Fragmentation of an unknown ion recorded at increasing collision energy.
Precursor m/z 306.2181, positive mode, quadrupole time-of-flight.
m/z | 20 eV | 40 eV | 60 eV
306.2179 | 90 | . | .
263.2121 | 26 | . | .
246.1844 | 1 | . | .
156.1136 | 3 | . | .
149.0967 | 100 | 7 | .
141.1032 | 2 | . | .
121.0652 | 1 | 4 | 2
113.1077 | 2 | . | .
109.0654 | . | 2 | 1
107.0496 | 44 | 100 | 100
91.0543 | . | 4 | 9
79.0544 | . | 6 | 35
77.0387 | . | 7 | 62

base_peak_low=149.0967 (C10H13O+); base_peak_high=107.0496 (C7H7O+)
1. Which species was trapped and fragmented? [M+H]+
2. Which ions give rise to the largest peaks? 263.2121 C16H27N2O+; 149.0967 C10H13O+; 107.0496 C7H7O+; 79.0544 C6H7+; 77.0387 C6H5+
3. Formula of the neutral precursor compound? C17H27N3O2
4. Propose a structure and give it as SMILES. CC(C)Oc1ccccc1CN1CCCCC1CNC(N)=O
5. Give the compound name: [(1-{[2-(propan-2-yloxy)phenyl]methyl}piperidin-2-yl)methyl]urea
